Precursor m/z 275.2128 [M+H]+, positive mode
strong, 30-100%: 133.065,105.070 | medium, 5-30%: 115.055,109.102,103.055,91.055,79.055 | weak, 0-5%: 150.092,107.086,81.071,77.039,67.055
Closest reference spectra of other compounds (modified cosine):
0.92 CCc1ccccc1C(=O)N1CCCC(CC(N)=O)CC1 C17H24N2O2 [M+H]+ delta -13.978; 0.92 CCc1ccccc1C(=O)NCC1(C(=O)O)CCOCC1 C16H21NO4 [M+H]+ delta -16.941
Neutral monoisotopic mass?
274.2045
Candidate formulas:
C14H27FN2O2 (-0.5 ppm), C15H31O2P (-2.3 ppm), C16H31ClO (-3.0 ppm), C17H26N2O (+3.7 ppm), C14H30N2OS (-8.6 ppm); 6 CHNOPSFCl formulas within 10 ppm
Which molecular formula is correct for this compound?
C17H26N2O
What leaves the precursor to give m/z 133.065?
C8H18N2
SMILES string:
CCc1ccccc1C(=O)NCC1CCC(CN)CC1
Which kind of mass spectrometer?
Bruker timsTOF Pro 2
Collision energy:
40 eV
CCS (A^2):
173.8
